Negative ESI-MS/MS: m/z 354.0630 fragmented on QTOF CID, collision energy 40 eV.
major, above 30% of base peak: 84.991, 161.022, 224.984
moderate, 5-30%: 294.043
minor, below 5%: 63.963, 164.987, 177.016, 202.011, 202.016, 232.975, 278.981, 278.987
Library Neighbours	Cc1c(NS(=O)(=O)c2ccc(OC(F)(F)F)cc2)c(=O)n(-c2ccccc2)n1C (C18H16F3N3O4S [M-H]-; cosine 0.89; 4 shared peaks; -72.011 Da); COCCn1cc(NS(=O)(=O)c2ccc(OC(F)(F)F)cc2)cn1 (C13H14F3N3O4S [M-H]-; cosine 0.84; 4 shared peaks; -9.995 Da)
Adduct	[M-H]-
Neutral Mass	355.0701
Formula	C13H16F3NO5S
Fragments	294.043 C13H12NO5S-, 224.984 C7H4F3O3S-, 161.022 C7H4F3O-, 84.991 CF3O-
Rdbe	5
Smiles	COC(=O)C(NS(=O)(=O)c1ccc(OC(F)(F)F)cc1)C(C)C
